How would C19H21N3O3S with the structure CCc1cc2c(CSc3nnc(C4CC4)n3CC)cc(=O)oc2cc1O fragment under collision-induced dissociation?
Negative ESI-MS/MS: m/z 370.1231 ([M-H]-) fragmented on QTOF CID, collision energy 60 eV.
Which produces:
peak_mz=136.088 | rel_int=33 | label=C7H10N3-
peak_mz=140.029 | rel_int=17 | label=C5H6N3S-
peak_mz=145.066 | rel_int=15 | label=C10H9O-
peak_mz=146.036 | rel_int=4
peak_mz=146.040 | rel_int=3
peak_mz=158.037 | rel_int=15
peak_mz=159.045 | rel_int=100 | label=C10H7O2-
peak_mz=168.060 | rel_int=29 | label=C7H10N3S-
peak_mz=173.061 | rel_int=44 | label=C11H9O2-
peak_mz=174.068 | rel_int=27
peak_mz=187.040 | rel_int=10 | label=C11H7O3-
peak_mz=201.056 | rel_int=28 | label=C12H9O3-
CCS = 183.6
